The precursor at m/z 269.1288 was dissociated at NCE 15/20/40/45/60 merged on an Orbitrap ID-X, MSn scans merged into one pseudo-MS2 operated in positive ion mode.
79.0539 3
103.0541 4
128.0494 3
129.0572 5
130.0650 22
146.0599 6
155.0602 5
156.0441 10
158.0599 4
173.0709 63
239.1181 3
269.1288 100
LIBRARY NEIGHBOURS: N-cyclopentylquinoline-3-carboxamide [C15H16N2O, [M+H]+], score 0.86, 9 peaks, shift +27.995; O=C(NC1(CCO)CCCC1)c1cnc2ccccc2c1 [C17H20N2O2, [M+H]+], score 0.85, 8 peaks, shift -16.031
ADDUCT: [M+H]+
NEUTRAL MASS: 268.1212
CANDIDATE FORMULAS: C9H16N8S (-1.3 ppm), C16H16N2O2 (+1.3 ppm), C10H22Cl2N4 (-2.3 ppm), C13H20ClF3 (+3.6 ppm); 11 CHNOPSFCl formulas within 5 ppm
FORMULA: C16H16N2O2
NEUTRAL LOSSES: CH2O (formaldehyde) to 239.1181
SMILES: O=C(NC1C=CC(CO)C1)c1cccc2cnccc12
